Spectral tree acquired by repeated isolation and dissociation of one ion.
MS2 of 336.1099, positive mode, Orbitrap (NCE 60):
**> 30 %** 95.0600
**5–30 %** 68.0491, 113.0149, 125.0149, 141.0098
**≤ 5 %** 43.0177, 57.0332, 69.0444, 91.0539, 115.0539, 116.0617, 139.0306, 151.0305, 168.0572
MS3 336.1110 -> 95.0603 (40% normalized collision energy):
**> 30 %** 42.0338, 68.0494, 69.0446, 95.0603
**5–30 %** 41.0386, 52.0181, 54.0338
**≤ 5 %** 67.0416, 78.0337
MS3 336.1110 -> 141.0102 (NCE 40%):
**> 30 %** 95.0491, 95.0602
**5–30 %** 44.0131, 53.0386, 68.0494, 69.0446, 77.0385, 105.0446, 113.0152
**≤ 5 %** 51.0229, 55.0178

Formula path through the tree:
C16H19ClN3O3+ -(C11H12ClNO3)-> C5H7N2+
C16H19ClN3O3+ -(C9H13N3O2)-> C7H6ClO+
{"adduct": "[M+H]+", "formula": "C16H18ClN3O3", "smiles": "CCC(NC(=O)C(C)n1cccn1)(C(=O)O)c1ccc(Cl)cc1"}
